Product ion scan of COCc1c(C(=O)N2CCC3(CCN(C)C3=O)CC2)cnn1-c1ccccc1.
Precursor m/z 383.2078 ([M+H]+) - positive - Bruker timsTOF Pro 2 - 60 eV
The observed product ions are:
n | m/z | Abund
----- | ----- | -----
1 | 183.056 | 100
2 | 185.072 | 89
3 | 128.051 | 49
4 | 155.061 | 41
5 | 130.066 | 39
6 | 157.076 | 13
7 | 117.058 | 9
8 | 116.051 | 9
9 | 156.045 | 7
10 | 103.055 | 7
11 | 118.065 | 6
12 | 101.039 | 5
13 | 145.051 | 5
14 | 77.040 | 5
15 | 144.081 | 4
16 | 127.055 | 4
